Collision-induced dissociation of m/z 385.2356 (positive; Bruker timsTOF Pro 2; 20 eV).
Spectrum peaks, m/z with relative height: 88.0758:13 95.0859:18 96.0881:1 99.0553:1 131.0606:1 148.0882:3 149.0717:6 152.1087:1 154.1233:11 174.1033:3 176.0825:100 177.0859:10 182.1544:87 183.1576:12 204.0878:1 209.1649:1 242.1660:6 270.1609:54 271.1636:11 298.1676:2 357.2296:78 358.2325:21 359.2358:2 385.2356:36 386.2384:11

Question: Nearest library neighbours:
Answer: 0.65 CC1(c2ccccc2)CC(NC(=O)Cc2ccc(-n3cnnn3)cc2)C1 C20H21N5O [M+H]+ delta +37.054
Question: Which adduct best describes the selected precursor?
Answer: [M+H]+
Question: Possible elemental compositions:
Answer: C15H31F3N6S (+0.1 ppm), C20H28N6O2 (+2.5 ppm), C12H33ClN10S (-4.1 ppm); 53 CHNOPSFCl formulas within 10 ppm
Question: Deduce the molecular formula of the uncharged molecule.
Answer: C20H28N6O2
Question: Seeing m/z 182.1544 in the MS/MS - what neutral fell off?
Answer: C9H9N5O
Question: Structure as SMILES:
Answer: C1COCCN1C1(C(C)NC(=O)Cn2nnc(-c3ccccc3)n2)CCCC1
Question: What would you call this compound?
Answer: N-{1-[1-(morpholin-4-yl)cyclopentyl]ethyl}-2-(5-phenyl-2H-1,2,3,4-tetrazol-2-yl)acetamide
